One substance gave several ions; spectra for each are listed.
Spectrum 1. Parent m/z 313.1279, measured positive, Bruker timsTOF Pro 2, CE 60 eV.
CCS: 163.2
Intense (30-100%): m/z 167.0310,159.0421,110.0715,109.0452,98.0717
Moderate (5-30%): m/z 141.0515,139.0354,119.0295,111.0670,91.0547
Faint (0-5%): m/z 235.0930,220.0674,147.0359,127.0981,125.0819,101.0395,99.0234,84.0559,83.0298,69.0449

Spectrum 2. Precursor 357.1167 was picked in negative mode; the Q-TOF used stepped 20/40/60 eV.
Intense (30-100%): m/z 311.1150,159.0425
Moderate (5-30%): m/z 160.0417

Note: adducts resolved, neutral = 312.1206 from 313.1279 as [M+H]+; 312.1185 from 357.1167 as [M+HCOO]-.
Formula: C14H15F3N4O
Fragments: from the [M+HCOO]- precursor, 311.1150 C14H14F3N4O-, 159.0425 C8H6F3-
Smiles: Cc1nnc(CNC(=O)Cc2cccc(C(F)(F)F)c2)n1C
Name: N-[(4,5-dimethyl-4H-1,2,4-triazol-3-yl)methyl]-2-[3-(trifluoromethyl)phenyl]acetamide
